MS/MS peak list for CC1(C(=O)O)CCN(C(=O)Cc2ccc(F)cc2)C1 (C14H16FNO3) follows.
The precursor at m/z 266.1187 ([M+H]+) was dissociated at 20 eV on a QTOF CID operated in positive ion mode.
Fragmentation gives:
Mz = [84.0814, 109.0458, 112.0763, 130.0870, 220.1145, 266.1195]
y = [238, 166, 166, 598, 144, 1000]
ann = ["C5H10N+", "C7H6F+", "C6H10NO+", "C6H12NO2+", "C13H15FNO+", "C14H17FNO3+"]
